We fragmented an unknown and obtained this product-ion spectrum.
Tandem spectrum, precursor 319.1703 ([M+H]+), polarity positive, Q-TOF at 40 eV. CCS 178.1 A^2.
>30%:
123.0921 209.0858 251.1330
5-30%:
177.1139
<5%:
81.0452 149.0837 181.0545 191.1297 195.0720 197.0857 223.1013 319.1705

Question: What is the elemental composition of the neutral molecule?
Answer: C15H22N6S
Question: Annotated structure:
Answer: CC(CNc1cc(N2CCSCC2)ncn1)Cn1cccn1
